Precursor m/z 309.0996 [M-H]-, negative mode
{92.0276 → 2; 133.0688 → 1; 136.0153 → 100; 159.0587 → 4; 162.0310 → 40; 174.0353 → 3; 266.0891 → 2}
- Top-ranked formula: C16H14N4O3
- Any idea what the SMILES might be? Cc1ccccc1C(=O)N1CC(n2cc(C#N)c(=O)[nH]c2=O)C1
- MS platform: Bruker timsTOF Pro 2
- Collision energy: 40 eV
- Collision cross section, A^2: 178.4
